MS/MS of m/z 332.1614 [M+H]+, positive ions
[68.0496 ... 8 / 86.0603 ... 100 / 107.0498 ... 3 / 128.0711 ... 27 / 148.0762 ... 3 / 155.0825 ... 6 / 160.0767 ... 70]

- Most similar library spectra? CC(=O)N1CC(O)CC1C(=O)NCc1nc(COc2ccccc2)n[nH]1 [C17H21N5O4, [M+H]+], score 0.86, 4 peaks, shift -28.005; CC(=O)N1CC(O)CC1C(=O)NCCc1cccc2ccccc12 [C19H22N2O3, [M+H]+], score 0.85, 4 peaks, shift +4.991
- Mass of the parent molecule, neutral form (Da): 331.1532
- Elemental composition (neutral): C17H21N3O4
- Exercise: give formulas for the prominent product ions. 160.0767 C10H10NO+; 155.0825 C7H11N2O2+; 148.0762 C9H10NO+; 128.0711 C6H10NO2+; 86.0603 C4H8NO+; 68.0496 C4H6N+
- What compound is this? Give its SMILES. c1(C)cccc2oc(CCNC(=O)C3CC(O)CN3C(C)=O)nc12
- Instrument: Bruker timsTOF Pro 2
- Collision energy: 40 eV
- CCS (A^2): 172.5
